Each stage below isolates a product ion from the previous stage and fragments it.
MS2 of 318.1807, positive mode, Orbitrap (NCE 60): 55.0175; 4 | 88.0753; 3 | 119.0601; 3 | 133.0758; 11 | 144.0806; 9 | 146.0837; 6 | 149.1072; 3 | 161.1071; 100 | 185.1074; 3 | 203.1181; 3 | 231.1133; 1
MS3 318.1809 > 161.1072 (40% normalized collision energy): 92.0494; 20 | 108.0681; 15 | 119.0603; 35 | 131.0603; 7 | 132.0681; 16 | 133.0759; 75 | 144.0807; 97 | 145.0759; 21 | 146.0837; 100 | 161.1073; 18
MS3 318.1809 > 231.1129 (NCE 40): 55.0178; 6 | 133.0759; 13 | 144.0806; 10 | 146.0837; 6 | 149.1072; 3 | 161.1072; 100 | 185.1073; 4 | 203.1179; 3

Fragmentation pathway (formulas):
C17H24N3O3+ -(C7H11NO3)-> C10H13N2+
C17H24N3O3+ -(C4H9NO)-> C13H15N2O2+
adduct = [M+H]+
formula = C17H23N3O3
name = 3,3-dimethyl-1-[3-(4-morpholinyl)-3-oxopropyl]-3,4-dihydro-2(1H)-quinoxalinone
smiles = C1(=O)N(CCC(=O)N2CCOCC2)c2ccccc2NC1(C)C
